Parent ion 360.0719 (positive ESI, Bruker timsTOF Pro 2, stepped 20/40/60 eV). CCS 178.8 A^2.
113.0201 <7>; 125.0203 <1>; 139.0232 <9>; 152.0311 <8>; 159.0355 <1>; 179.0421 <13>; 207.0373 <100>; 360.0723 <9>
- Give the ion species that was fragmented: [M+H]+
- Possible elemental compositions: C18H12ClF2N3O (+2.6 ppm), C13H12F3N5O2S (-4.9 ppm), C19H7F2N5O (+7.7 ppm), C11H19Cl2F4NO3 (-8.9 ppm); 120 CHNOPSFCl formulas within 10 ppm
- Best-fit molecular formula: C18H12ClF2N3O
- SMILES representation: n1(-c2c(F)cccc2F)ccc(C(=O)N2CCc3c(Cl)cccc32)n1
- Proper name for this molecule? 4-chloro-1-[1-(2,6-difluorophenyl)-1H-pyrazole-3-carbonyl]-2,3-dihydro-1H-indole
